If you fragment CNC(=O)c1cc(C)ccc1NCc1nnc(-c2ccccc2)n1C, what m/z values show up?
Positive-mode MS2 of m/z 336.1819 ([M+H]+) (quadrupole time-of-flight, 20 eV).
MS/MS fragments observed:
1) 146.0608 | 124 (C9H8NO+)
2) 160.0878 | 791 (C9H10N3+)
3) 172.0877 | 459 (C10H10N3+)
4) 177.1030 | 575 (C10H13N2O+)
5) 279.1609 | 108 (C17H19N4+)
6) 305.1401 | 827 (C18H17N4O+)
7) 318.1725 | 49 (C19H20N5+)
8) 336.1826 | 999 (C19H22N5O+)
CCS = 185.3
